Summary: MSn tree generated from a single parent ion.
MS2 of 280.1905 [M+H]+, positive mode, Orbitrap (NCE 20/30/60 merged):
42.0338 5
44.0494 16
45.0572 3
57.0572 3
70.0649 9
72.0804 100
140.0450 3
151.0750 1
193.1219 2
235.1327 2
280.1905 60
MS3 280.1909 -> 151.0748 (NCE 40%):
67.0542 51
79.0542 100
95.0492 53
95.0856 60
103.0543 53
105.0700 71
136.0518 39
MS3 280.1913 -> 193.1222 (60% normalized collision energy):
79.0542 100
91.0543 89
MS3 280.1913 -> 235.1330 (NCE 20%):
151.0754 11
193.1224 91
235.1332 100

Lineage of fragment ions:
C16H26NO3+ -(C7H15NO)-> C9H11O2+
C16H26NO3+ -(C4H9NO)-> C12H17O2+
C16H26NO3+ -(C2H7N)-> C14H19O3+
Composition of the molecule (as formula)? C16H25NO3
Best-matching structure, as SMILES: CC(=O)Oc1cc(C(C)C)c(OCCN(C)C)cc1C
Annotated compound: Moxisylyte
